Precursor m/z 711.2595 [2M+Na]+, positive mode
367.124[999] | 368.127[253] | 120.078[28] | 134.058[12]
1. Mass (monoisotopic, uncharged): 344.1348
2. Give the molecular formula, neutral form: C16H19F3N2O3
3. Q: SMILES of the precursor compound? NC(=O)C1(N(C)C(=O)COc2cccc(C(F)(F)F)c2)CCCC1
4. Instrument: Bruker timsTOF Pro 2
5. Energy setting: 60 eV
6. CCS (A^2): 244.8
